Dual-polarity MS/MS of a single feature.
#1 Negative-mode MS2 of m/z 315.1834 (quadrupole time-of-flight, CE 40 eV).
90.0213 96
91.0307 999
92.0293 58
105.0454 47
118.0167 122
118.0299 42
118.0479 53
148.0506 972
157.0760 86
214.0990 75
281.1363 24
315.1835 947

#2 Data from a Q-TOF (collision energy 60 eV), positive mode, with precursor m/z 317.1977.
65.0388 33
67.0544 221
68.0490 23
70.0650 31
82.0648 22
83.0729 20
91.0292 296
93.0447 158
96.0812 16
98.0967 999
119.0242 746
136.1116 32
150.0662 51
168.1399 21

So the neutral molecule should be 316.1907 from 315.1834 as [M-H]-; 316.1904 from 317.1977 as [M+H]+.
Formula	C17H24N4O2
Fragments	from the [M+H]+ precursor, 119.0242 C6H3N2O+, 98.0967 C6H12N+, 93.0447 C5H5N2+, 91.0292 C5H3N2+, 67.0544 C5H7+
Smiles	COC1CCN(C2CCCC2N(C)C(=O)c2ccc(C#N)[nH]2)C1
